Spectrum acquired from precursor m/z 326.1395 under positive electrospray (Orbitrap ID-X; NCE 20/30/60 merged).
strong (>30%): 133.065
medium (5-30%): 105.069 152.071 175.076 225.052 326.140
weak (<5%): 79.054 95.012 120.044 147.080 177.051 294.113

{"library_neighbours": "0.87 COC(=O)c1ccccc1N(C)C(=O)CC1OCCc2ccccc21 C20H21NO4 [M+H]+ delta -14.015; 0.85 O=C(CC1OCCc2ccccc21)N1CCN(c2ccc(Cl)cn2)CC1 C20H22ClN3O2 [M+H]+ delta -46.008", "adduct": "[M+H]+", "neutral_mass": "325.1314", "formula": "C19H19NO4", "precursor_ion": "C19H20NO4+", "fragments": "175.076 C11H11O2+, 152.071 C8H10NO2+, 133.065 C9H9O+", "groups": "ester; amide; methoxy; benzene ring", "smiles": "COC(=O)c1ccc(NC(=O)CCc2ccc3c(c2)CCO3)cc1"}
